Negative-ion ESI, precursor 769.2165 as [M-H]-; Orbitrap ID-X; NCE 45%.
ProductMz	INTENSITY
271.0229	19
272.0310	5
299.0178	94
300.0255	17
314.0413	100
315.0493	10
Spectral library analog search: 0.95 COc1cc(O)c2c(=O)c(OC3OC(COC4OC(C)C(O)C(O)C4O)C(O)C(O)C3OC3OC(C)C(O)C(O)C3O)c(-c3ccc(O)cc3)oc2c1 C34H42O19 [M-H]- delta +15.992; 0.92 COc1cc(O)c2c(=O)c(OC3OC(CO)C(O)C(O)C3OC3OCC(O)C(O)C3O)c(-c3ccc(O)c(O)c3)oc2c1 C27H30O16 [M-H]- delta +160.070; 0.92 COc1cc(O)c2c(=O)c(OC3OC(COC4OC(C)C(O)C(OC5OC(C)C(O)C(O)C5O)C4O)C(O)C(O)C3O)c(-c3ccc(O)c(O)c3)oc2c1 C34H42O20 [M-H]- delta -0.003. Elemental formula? C34H42O20. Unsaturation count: 14. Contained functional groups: phenol; alcohol; methoxy; glycoside; benzene ring. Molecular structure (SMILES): COc1c(O)cc2oc(-c3ccc(O)cc3)c(OC3OC(COC4OC(C)C(O)C(O)C4O)C(O)C(O)C3OC3OC(C)C(O)C(O)C3O)c(=O)c2c1O.
